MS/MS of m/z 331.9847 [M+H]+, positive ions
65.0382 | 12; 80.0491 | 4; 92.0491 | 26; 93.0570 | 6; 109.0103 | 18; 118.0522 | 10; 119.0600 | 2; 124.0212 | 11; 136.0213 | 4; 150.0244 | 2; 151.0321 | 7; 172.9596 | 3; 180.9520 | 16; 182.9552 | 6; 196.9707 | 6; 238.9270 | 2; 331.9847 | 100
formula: C14H10BrN3S
precursor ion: C14H11BrN3S+
fragments: 93.0570 C6H7N+, 92.0491 C6H6N+
smiles: Brc1ccc(-c2nnc(Nc3ccccc3)s2)cc1
name: 5-(4-bromophenyl)-N-phenyl-1,3,4-thiadiazol-2-amine
instrument: Orbitrap ID-X
collision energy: NCE 20/45/60 merged
